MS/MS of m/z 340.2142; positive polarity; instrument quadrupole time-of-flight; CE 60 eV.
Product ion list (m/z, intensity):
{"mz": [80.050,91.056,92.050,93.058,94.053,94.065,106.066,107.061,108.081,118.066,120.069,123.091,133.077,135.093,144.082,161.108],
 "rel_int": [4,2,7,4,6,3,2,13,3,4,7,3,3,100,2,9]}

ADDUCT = [M+H]+
NEUTRAL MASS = 339.2059
PRECURSOR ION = C19H26N5O+
FRAGMENTS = 161.108 C10H13N2+; 135.093 C8H11N2+; 120.069 C7H8N2+; 118.066 C8H8N+; 107.061 C6H7N2+; 94.053 C5H6N2+; 93.058 C6H7N+; 92.050 C6H6N+
FORMULA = C19H25N5O
RDBE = 10
GROUPS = amide, tertiary amine, pyridine, pyrrolidine, imidazole
SMILES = O=C(NCc1cnc2n1CCCC2)C1CCCN1Cc1ccccn1
